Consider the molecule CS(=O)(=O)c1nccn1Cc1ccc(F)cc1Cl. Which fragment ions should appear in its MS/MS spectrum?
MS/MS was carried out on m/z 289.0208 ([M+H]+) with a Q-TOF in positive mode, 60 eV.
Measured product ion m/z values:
m/z 143.006|100;107.030|53;108.037|38;116.991|15;83.030|14;123.000|3
Ion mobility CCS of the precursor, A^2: 155.4
